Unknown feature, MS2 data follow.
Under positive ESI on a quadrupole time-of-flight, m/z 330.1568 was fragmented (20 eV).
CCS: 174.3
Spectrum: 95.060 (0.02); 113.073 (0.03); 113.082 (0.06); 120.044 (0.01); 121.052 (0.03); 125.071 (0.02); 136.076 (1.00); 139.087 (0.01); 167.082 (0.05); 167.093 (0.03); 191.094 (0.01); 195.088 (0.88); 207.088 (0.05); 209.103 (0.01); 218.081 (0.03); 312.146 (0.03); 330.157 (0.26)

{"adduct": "[M+H]+", "formula": "C16H19N5O3", "smiles": "COc1ccccc1N1CC(C(=O)Nc2nnn(C)c2C)CC1=O"}
